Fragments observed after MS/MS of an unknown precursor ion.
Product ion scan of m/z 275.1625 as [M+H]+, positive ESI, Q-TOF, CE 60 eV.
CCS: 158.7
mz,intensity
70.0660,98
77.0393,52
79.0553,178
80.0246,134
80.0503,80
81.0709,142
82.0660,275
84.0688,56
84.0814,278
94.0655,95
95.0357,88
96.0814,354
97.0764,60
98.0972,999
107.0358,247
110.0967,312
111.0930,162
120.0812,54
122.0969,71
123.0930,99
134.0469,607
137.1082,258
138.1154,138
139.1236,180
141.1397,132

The [M+H]+ assignment implies a neutral mass of 275.1625 - 1.0073 = 274.1552 Da.
My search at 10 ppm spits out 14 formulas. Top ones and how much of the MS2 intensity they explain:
C10H19FN6O2 -0.5 ppm, 83%
C11H23N4O2P -2.3 ppm, 83%
C13H18N6O +3.7 ppm, 100%
Best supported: C13H18N6O, mass error +3.7 ppm, RDBE 8.
My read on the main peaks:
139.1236 C8H15N2+, loss of C5H4N4O
137.1082 C8H13N2+, loss of C5H6N4O
134.0469 C5H4N5+, loss of C8H15NO
110.0967 C7H12N+, loss of C6H7N5O
107.0358 C4H3N4+, loss of C9H16N2O
98.0972 C6H12N+, loss of C7H7N5O
96.0814 C6H10N+, loss of C7H9N5O
84.0814 C5H10N+, loss of C8H9N5O; tetrahydropyridinium (piperidine type)
82.0660 C5H8N+, loss of C8H11N5O
The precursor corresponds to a C13H18N6O species with structure N#Cc1ncn(CC(=O)N2CCN3CCCCC3C2)n1.
